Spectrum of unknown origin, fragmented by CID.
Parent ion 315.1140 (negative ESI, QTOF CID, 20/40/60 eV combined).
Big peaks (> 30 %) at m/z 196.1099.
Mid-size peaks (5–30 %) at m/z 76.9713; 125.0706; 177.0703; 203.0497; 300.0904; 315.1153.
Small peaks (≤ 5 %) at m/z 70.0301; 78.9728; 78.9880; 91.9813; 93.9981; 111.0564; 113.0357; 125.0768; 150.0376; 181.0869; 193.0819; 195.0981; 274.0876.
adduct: [M-H]-
formula: C12H20N4O4S
smiles: Cc1noc(C)c1NC(=O)NCC1CCCN1S(C)(=O)=O
